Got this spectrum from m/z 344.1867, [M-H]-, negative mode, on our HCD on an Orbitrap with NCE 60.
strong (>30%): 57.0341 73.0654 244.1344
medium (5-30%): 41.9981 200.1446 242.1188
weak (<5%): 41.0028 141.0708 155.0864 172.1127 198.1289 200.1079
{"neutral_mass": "345.1940", "precursor_ion": "C20H26NO4-", "fragments": "244.1344 C15H18NO2-; 242.1188 C15H16NO2-; 73.0654 C4H9O-; 57.0341 C3H5O-; 41.9981 CNO-", "neutral_losses": "C5H8O2 (C5H8O2 (Boc group as isobutene + CO2)) to 244.1344", "diagnostic_ions": "41.9981 = cyanate", "formula": "C20H27NO4", "rdbe": "8", "groups": "carboxylic acid, carbamate, benzene ring, piperidine", "smiles": "CC(C)(C)OC(=O)N1CCC2(CC1)CC(CC(=O)O)c1ccccc12"}
